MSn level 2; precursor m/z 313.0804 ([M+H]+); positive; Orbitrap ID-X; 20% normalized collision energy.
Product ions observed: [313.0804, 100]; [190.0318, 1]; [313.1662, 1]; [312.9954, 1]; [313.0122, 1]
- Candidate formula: C17H13FN2OS
- Key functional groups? amide, benzene ring, pyridine, thiophene, aryl fluoride
- Give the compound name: N-[(4-FLUOROPHENYL)METHYL]-6-(THIOPHEN-3-YL)PYRIDINE-3-CARBOXAMIDE
- SMILES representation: O=C(NCc1ccc(F)cc1)c1ccc(-c2ccsc2)nc1
